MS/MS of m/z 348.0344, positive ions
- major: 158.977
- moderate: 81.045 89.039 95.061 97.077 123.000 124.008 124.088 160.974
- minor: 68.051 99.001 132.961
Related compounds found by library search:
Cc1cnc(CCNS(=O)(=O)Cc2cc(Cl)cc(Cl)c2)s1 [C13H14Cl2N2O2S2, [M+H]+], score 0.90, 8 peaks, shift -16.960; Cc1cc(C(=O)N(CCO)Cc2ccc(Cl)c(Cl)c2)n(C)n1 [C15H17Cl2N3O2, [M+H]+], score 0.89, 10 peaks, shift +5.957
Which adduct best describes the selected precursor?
[M+H]+
Neutral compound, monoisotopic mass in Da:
347.0262
Identify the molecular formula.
C13H15Cl2N3O2S
Peak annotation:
158.977 C7H5Cl2+, 124.008 C7H5Cl+, 123.000 C7H4Cl+, 97.077 C5H9N2+, 95.061 C5H7N2+
Which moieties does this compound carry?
sulfonamide, benzene ring, pyrazole, aryl chloride
Annotated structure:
Cn1ncc(C)c1S(=O)(=O)N(C)Cc1cc(Cl)cc(Cl)c1
MS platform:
Bruker timsTOF Pro 2
Which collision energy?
60 eV
CCS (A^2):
167.8
